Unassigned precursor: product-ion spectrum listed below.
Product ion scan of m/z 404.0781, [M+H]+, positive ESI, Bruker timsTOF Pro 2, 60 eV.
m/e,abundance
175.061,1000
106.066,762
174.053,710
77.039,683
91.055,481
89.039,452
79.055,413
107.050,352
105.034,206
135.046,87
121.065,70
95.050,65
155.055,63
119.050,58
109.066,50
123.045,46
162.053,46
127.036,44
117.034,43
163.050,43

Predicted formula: C17H16F3NO5S
Assigned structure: COc1ccc(CC(=O)O)cc1S(=O)(=O)Nc1ccc(C)c(C(F)(F)F)c1
Record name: 2-(4-methoxy-3-{[4-methyl-3-(trifluoromethyl)phenyl]sulfamoyl}phenyl)acetic acid
